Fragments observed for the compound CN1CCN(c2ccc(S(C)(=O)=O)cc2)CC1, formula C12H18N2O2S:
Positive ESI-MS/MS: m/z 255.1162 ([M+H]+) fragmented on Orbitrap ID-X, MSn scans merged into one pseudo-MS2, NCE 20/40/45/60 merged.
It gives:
strong (>30%): 58.0651 255.1161
medium (5-30%): 70.0651 91.0542 118.0650 119.0729 198.0584
weak (<5%): 42.0339 65.0385 117.0573 132.0808 151.0628 161.1073 176.1309 182.0271 210.0585
